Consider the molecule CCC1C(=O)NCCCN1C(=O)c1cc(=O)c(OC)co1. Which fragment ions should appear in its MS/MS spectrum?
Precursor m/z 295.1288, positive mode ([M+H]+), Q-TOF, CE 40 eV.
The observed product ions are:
68.9980   5, 125.0243   3
127.0395   3, 139.0272   5
139.0396   8, 153.0188   100
154.0507   19, 155.0712   4
167.0708   3, 182.0454   21
210.0770   24
